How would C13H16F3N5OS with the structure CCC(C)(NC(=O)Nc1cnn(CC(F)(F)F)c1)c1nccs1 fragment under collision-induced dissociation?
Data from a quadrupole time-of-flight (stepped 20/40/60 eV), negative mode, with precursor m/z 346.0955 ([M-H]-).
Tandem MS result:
above 30% of base peak: [164.044 [C5H5F3N3-], 346.096 [C13H15F3N5OS-]]
5-30%: [81.033 [C5H5O-], 97.021, 138.038 [C7H8NS-], 190.022, 261.096 [C10H12F3N4O-]]
below 5%: [124.032 [C5H3FN3-], 137.033, 144.037, 144.039, 181.043 [C8H9N2OS-]]
Ion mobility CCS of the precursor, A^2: 179.6
